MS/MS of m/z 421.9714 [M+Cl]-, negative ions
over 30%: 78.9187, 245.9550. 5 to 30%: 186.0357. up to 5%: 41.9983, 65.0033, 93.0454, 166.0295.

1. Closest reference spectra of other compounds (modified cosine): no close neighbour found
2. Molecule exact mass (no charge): 387.0019
3. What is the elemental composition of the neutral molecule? C17H11BrFN3O2
4. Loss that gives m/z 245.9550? C6H6ClFN2O
5. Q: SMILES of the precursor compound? O=C(Nc1cccnc1)c1cc(C(=O)c2c(F)cccc2Br)c[nH]1
6. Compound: ERK5-IN-2
7. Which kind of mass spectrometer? Orbitrap ID-X
8. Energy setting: NCE 60%
